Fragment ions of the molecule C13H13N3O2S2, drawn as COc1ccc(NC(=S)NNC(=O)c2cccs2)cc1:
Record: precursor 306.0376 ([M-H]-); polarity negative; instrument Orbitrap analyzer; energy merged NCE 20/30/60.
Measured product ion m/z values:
No.	M/Z	relative abundance
1	57.009	12
2	82.996	15
3	94.996	4
4	123.002	6
5	132.033	26
6	141.012	100
7	147.056	10
8	150.997	7
9	182.969	2
10	257.026	13
11	272.050	33
12	306.038	5
